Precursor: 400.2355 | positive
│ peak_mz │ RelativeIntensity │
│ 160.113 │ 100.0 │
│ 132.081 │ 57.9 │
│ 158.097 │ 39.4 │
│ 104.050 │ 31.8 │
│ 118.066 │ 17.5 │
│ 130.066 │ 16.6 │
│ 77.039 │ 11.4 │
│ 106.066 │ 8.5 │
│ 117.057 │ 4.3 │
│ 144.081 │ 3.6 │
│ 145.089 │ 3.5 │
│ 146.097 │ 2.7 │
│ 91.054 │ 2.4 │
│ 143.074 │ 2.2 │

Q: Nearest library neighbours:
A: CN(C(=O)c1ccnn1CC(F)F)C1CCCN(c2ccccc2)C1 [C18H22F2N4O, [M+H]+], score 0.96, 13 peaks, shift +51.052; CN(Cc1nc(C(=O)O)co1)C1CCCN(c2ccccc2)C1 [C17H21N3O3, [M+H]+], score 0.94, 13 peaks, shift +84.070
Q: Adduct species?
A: [M+H]+
Q: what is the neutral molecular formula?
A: C21H29N5O3
Q: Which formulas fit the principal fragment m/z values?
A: 160.113 C11H14N+, 158.097 C11H12N+, 132.081 C9H10N+, 118.066 C8H8N+, 104.050 C7H6N+
Q: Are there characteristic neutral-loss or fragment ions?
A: 77.039 = phenyl
Q: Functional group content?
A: ester, amide, tertiary amine, aniline nitrogen, benzene ring, piperidine, pyrazole
Q: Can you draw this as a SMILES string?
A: CCOC(=O)c1cnn(C)c1NC(=O)CN(C)C1CCCN(c2ccccc2)C1
Q: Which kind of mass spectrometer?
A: Bruker timsTOF Pro 2
Q: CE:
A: 60 eV
Q: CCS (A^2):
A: 195.4
